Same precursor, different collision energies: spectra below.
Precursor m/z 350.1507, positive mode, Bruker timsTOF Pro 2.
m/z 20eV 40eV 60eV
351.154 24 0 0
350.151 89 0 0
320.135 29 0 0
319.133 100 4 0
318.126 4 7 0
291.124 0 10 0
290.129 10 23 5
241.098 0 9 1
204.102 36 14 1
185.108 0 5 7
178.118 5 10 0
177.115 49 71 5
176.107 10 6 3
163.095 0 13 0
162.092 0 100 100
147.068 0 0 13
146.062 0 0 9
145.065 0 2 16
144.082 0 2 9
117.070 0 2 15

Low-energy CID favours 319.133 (C19H17N3O2+), whereas high-energy CID favours 162.092 (C10H12NO+).
ADDUCT	[M+H]+
FORMULA	C20H19N3O3
SMILES	COc1ccc(C)c2c1N(C(=O)c1cc(-c3cccnc3)on1)CCC2
